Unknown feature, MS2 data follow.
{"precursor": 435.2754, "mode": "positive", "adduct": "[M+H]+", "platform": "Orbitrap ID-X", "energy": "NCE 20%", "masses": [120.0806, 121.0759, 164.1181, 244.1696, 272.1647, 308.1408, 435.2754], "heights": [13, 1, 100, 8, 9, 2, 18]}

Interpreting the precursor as [M+H]+ gives M = 435.2754 - 1.0073, i.e. 434.2681 Da.
Taking C26H34N4O2 from the 32 candidates at 5 ppm (-0.1 ppm error, RDBE 12).
Subformula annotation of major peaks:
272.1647 C17H22NO2+, loss of C9H13N3
244.1696 C16H22NO+, loss of C10H13N3O
164.1181 C9H14N3+, loss of C17H21NO2
120.0806 C8H10N+, loss of C18H25N3O2; phenylalanine immonium
Hit: 2-CYCLOHEXYL-N-{1-OXO-3-PHENYL-1-[4-(PYRIDIN-2-YL)PIPERAZIN-1-YL]PROPAN-2-YL}ACETAMIDE, C26H34N4O2, C1CN(c2ccccn2)CCN1C(=O)C(Cc1ccccc1)NC(=O)CC1CCCCC1
